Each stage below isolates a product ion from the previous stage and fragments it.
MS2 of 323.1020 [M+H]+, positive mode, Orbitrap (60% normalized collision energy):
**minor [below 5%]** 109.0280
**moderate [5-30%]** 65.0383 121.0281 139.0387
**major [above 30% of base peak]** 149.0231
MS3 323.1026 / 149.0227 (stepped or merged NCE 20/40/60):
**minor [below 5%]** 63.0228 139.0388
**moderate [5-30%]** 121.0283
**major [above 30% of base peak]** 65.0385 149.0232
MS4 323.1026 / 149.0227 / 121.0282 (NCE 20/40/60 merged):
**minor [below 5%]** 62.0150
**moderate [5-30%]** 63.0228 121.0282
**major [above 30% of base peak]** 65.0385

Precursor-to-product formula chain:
C18H15N2O4+, minus C10H10N2O gives C8H5O3+, minus CO gives C7H5O2+
{"formula": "C18H14N2O4", "smiles": "O=C(NCc1cc(-c2ccccc2)on1)c1ccc2c(c1)OCO2"}
